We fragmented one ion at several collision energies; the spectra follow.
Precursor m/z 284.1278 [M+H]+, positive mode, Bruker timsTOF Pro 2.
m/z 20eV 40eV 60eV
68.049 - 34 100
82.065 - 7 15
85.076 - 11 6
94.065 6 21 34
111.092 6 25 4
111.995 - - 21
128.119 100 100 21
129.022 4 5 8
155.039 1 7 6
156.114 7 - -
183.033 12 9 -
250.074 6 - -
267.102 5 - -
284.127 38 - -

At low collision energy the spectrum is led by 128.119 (C6H14N3+); at high energy, 68.049 (C4H6N+) takes over.
fragments	183.033 C8H8ClN2O+; 128.119 C6H14N3+; 111.995 C5H3ClN+; 111.092 C6H11N2+; 94.065 C6H8N+; 85.076 C4H9N2+; 82.065 C5H8N+; 68.049 C4H6N+
formula	C12H18ClN5O
smiles	CC(C(=O)Nc1ccc(Cl)cn1)N1CC(N)C(N)C1
